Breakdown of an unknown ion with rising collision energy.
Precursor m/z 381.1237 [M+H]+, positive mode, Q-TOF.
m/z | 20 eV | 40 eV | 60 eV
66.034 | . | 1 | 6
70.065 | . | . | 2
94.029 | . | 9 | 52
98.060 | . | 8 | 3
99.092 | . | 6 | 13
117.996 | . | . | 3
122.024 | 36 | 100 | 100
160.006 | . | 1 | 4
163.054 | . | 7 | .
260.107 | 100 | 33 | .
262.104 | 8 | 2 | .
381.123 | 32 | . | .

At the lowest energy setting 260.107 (C10H18N3O3S+) is the base peak; at the highest, 122.024 (C6H4NO2+) is.
MS2 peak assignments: 260.107 C10H18N3O3S+; 122.024 C6H4NO2+; 99.092 C5H11N2+; 94.029 C5H4NO+
Proposed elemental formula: C16H20N4O5S
Please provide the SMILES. Cc1noc(C)c1S(=O)(=O)N1CCCN(C(=O)c2ccc(O)nc2)CC1
